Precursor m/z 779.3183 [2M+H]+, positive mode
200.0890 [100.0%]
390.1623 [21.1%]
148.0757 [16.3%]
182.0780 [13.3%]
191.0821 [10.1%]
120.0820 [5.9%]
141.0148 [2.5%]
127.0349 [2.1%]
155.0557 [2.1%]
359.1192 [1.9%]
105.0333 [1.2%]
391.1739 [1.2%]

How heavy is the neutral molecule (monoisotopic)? 389.1551. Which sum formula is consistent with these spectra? C20H21F2N3O3. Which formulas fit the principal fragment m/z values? 390.1623 C20H22F2N3O3+; 182.0780 C10H10F2N+; 148.0757 C9H10NO+. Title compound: 2-(3,4-difluorophenyl)-N-{[4-(methylcarbamoyl)phenyl]methyl}morpholine-4-carboxamide. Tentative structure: c1cc(C(=O)NC)ccc1CNC(=O)N1CCOC(c2ccc(F)c(F)c2)C1. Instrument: Bruker timsTOF Pro 2. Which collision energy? 60 eV. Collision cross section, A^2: 260.2.
